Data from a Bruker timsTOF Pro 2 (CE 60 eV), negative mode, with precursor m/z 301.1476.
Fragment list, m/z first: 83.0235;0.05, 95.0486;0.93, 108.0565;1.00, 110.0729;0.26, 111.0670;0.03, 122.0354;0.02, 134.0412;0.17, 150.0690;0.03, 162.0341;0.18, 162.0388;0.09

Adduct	[M-H]-
Formula	C16H19FN4O
Smiles	Cc1cc(NC(=O)CN2CCCc3cc(F)ccc32)n(C)n1
Name	N-(1,3-dimethyl-1H-pyrazol-5-yl)-2-(6-fluoro-1,2,3,4-tetrahydroquinolin-1-yl)acetamide
